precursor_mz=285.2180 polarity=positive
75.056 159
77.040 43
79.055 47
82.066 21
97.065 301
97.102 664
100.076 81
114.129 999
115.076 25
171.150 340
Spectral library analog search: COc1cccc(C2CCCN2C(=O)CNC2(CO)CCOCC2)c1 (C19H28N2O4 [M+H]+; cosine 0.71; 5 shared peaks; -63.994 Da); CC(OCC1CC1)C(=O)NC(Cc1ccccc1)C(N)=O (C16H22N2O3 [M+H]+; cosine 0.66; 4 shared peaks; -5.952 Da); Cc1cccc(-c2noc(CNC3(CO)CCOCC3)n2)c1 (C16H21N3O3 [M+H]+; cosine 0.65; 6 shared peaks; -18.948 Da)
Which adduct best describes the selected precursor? [M+H]+
What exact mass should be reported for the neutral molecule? 284.2100
Candidate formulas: C15H28N2O3 (+2.6 ppm), C13H25FN6 (-6.2 ppm), C15H28F4 (-7.0 ppm), C8H25FN8O2 (+8.0 ppm)
Which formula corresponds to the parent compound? C15H28N2O3
Give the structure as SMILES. CC1CCC(NC(=O)CNC2(CO)CCOCC2)CC1
Instrument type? Bruker timsTOF Pro 2
Collision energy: 40 eV
CCS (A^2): 177.0
